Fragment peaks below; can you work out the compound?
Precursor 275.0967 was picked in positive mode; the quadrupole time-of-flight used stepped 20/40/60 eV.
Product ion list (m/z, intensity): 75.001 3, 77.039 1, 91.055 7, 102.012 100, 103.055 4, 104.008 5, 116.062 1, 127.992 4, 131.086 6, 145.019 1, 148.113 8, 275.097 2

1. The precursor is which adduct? [M+H]+
2. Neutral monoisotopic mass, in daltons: 274.0888
3. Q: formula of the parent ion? C13H15N4OS+
4. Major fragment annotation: 148.113 C10H14N+; 131.086 C10H11+; 127.992 C3H2N3OS+; 102.012 C2H4N3S+; 91.055 C7H7+
5. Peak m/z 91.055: C7H7+
6. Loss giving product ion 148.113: C3HN3OS
7. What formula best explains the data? C13H14N4OS
8. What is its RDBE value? 9
9. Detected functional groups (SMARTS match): urea, benzene ring
10. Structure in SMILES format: O=C(NCC1(c2ccccc2)CC1)Nc1nncs1
